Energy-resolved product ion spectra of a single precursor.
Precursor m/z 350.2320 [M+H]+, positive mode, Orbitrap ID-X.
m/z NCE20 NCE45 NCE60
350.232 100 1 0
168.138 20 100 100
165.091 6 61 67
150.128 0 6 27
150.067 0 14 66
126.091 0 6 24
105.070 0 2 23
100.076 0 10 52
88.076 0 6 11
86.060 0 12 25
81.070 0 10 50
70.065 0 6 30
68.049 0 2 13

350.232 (C20H32NO4+) is most intense at low collision energy but is overtaken by 168.138 (C10H18NO+) at high collision energy.
Interpreted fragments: 168.138 C10H18NO+; 165.091 C10H13O2+; 150.128 C10H16N+; 150.067 C9H10O2+; 126.091 C7H12NO+; 105.070 C8H9+; 100.076 C5H10NO+; 88.076 C4H10NO+
So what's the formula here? C20H31NO4
What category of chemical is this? Tyrosols and derivatives
Molecular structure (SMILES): COc1ccc(CCOC2CCCCC2N2CCC(O)C2)cc1OC
Putative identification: Vernakalant
